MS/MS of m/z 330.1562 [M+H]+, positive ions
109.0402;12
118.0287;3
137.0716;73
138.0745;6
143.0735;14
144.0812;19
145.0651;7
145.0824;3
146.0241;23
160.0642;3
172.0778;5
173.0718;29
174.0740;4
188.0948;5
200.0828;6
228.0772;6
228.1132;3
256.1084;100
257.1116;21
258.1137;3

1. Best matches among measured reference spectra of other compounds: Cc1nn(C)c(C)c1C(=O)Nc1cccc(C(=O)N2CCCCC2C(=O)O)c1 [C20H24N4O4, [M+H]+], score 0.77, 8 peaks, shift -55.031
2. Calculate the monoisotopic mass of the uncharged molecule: 329.1488
3. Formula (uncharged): C16H19N5O3
4. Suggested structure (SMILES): CCn1nc(C)cc1C(=O)Nc1cccc(C(=O)NCC(N)=O)c1
5. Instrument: Bruker timsTOF Pro 2
6. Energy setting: 40 eV
7. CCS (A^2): 167.2
